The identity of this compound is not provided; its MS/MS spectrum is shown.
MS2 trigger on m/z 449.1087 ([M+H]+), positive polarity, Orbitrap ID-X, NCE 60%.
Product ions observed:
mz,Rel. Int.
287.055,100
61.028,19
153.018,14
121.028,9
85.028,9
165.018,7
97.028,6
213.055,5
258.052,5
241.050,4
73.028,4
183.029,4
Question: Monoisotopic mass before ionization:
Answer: 448.1006
Question: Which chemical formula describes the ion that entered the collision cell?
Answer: C21H21O11+
Question: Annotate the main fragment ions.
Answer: 287.055 C15H11O6+; 153.018 C7H5O4+; 61.028 C2H5O2+
Question: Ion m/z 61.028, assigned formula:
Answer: C2H5O2+
Question: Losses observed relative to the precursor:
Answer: C6H10O5 (an anhydrohexose) to 287.055
Question: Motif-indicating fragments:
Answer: 153.018 = flavonoid A-ring RDA ion (1,3A+)
Question: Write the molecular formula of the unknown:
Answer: C21H20O11
Question: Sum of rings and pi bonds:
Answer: 12
Question: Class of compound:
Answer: Flavonoid glycosides
Question: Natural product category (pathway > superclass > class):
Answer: Shikimates and Phenylpropanoids > Flavonoids > Flavonols
Question: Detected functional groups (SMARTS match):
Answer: phenol; alcohol; glycoside; benzene ring
Question: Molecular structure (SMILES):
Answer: O=c1c(OC2OC(CO)C(O)C(O)C2O)c(-c2ccc(O)cc2)oc2cc(O)cc(O)c12
Question: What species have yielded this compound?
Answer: Camellia sinensis, Phaseolus vulgaris, among others
